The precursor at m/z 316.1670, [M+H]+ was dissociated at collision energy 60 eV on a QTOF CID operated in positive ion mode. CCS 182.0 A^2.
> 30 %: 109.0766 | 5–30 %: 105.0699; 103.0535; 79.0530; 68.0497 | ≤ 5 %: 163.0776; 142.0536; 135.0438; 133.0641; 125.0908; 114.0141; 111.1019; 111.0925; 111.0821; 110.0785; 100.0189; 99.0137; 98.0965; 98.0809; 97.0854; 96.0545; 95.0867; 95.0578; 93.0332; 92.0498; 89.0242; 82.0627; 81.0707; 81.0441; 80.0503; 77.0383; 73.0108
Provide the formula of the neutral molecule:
C17H21N3O3
What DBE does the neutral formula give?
9
Q: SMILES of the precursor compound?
Cc1n[nH]c(C)c1CC(=O)NC(C)(C)c1ccc2c(c1)OCO2
